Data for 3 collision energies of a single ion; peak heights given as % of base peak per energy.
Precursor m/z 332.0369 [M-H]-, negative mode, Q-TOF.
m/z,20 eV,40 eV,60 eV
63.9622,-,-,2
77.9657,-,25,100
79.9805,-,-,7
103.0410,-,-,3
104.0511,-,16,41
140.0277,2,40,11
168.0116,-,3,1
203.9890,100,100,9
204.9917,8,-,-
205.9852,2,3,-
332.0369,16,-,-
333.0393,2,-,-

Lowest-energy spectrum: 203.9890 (C7H7ClNO2S-) on top. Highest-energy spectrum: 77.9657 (NO2S-) on top.
{"fragments": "203.9890 C7H7ClNO2S-, 77.9657 NO2S-", "formula": "C13H16ClNO5S", "smiles": "Cc1ccc(Cl)c(S(=O)(=O)NC2(CC(=O)O)CCOC2)c1"}
